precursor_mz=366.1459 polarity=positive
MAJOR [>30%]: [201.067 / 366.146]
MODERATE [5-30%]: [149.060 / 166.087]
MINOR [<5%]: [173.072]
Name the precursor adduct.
[M+H]+
What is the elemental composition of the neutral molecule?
C20H19N3O4
Which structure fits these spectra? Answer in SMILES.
O=C(CCc1nc2ccccc2c(=O)[nH]1)NCCc1ccc2c(c1)OCO2
Which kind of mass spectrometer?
Bruker timsTOF Pro 2
Collision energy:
20 eV
CCS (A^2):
176.9
